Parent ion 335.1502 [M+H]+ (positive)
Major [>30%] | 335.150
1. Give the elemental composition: C19H18N4O2
2. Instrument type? Orbitrap ID-X
3. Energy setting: NCE 20%
